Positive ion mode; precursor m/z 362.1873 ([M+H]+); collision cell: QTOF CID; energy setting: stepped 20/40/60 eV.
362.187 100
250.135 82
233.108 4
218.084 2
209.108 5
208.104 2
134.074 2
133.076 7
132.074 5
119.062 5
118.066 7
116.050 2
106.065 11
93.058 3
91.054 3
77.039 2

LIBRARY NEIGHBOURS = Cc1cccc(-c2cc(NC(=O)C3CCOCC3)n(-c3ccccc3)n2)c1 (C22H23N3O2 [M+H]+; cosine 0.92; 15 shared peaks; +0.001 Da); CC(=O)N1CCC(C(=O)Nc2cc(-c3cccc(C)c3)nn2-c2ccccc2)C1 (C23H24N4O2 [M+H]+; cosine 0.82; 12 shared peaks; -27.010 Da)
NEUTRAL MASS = 361.1790
CANDIDATE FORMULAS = C11H28FN5O5S (+1.4 ppm), C22H23N3O2 (+2.8 ppm), C12H21F2N9O2 (+3.9 ppm); 57 CHNOPSFCl formulas within 10 ppm
FORMULA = C22H23N3O2
DIAGNOSTIC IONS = 77.039 = phenyl
SMILES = Cc1ccc(-c2cc(NC(=O)C3CCOCC3)n(-c3ccccc3)n2)cc1
NAME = N-[3-(4-methylphenyl)-1-phenyl-1H-pyrazol-5-yl]oxane-4-carboxamide
